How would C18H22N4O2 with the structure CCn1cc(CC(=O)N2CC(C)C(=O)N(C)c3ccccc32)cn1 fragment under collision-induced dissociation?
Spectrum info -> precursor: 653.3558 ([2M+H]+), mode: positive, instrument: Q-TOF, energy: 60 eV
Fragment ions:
133.075   46 | 151.063   36 | 191.117   100 | 327.183   59
Collision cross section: 241.8
